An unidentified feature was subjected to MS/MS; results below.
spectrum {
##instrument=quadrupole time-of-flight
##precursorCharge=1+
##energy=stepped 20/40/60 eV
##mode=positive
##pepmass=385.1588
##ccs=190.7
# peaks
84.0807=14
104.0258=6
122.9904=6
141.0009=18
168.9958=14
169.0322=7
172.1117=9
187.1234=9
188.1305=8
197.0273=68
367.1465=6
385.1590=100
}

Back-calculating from [M+H]+, 385.1588 - 1.0073 yields a neutral mass of 384.1515 Da.
Even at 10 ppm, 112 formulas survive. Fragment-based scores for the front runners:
C18H25FN2O4S -1.0 ppm, 86%
C12H26FN6O3PS +1.7 ppm, 81%
C21H24N2O3S +2.0 ppm, 86%
Parsimony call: C21H24N2O3S (+2.0 ppm, RDBE 11) beats C18H25FN2O4S, which covers the fragments equally but needs more heteroatom kinds.
Identify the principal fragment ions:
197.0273 C9H9O3S+, loss of C12H16N2
187.1234 C12H15N2+, loss of C9H10O3S
172.1117 C12H14N+, loss of C9H11NO3S
169.0322 C8H9O2S+, loss of C13H16N2O
168.9958 C7H5O3S+, loss of C14H20N2
141.0009 C6H5O2S+, loss of C15H20N2O
122.9904 C6H3OS+, loss of C15H22N2O2
104.0258 C7H4O+, loss of C14H21N2O2S
84.0807 C5H10N+, loss of C16H15NO3S
Give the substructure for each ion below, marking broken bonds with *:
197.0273 *C(=O)c1cccc(S(=O)(=O)CC)c1
187.1234 *N1CC2CCCN2Cc2ccccc21
172.1117 *CC1CCCN1Cc1ccccc1*
169.0322 *c1cccc(S(=O)(=O)CC)c1
Formula C21H24N2O3S - structure CCS(=O)(=O)c1cccc(C(=O)N2CC3CCCN3Cc3ccccc32)c1.
